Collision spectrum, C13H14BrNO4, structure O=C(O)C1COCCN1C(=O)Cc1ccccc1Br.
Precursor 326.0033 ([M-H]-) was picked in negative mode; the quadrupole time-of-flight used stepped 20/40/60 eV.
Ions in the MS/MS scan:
Mass;INTENSITY
130.051;100
168.966;22
78.918;17
194.945;14
282.013;11
326.002;6
CCS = 188.7
